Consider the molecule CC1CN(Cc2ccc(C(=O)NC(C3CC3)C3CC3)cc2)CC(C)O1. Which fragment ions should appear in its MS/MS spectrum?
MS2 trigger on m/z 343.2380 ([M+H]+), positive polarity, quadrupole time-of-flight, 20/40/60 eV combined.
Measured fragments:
large at m/z 343.239; 91.055.
medium at m/z 110.097; 228.139; 200.144; 105.071; 106.067; 95.086.
Collision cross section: 200.6
